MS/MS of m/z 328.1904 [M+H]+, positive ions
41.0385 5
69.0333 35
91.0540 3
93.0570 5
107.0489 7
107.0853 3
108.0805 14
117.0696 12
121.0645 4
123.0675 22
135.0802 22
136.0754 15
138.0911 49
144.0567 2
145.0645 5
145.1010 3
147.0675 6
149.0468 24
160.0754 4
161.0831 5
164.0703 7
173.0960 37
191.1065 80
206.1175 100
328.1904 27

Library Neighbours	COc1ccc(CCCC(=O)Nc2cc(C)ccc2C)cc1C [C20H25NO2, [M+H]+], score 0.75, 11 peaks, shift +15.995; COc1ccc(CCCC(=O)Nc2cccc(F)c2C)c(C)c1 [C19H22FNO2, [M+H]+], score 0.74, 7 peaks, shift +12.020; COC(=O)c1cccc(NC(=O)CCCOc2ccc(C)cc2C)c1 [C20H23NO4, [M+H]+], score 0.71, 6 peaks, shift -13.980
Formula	C20H25NO3
Smiles	CCc1ccc(OCCCC(=O)Nc2cc(C)ccc2OC)cc1
Name	4-(4-ethylphenoxy)-N-(2-methoxy-5-methylphenyl)butanamide
Instrument	Orbitrap ID-X
Collision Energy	merged NCE 15/20/60
